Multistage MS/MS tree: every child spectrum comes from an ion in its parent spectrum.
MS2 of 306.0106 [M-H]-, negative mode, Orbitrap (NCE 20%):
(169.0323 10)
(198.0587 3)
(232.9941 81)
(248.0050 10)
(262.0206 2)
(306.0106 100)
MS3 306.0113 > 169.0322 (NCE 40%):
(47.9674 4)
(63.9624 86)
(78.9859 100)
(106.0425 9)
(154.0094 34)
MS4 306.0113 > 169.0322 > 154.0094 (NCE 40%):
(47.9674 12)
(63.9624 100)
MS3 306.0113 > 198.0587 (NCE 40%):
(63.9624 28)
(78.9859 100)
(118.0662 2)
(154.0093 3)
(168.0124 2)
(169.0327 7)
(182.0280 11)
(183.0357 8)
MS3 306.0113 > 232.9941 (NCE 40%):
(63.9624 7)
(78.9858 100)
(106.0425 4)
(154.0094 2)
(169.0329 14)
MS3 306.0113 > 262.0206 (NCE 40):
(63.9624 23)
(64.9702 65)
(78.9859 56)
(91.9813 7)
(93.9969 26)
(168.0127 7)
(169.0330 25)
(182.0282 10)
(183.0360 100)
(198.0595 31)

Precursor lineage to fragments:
C10H12NO6S2- -(C2H3NO4S)-> C8H9O2S- -(CH3)-> C7H6O2S-
C10H12NO6S2- -(C2H3NO2)-> C8H9O4S2-
C10H12NO6S2- -(CO2)-> C9H12NO4S2-
{"formula": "C10H13NO6S2", "smiles": "Cc1ccc(S(C)(=O)=O)cc1S(=O)(=O)NCC(=O)O"}
